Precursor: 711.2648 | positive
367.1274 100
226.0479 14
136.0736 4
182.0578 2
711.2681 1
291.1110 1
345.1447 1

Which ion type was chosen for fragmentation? [2M+Na]+
What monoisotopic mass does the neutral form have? 344.1372
Empirical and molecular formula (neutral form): C18H20N2O5
Determine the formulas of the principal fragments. 367.1274 C18H20N2NaO5+; 226.0479 C11H9NNaO3+; 136.0736 C6H11NNaO+
Double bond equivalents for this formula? 10
Give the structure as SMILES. COCC1(C(=O)O)CCCN1C(=O)c1nc(C)oc1-c1ccccc1
Instrument: Bruker timsTOF Pro 2
Collision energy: stepped 20/40/60 eV
Collision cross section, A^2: 261.7
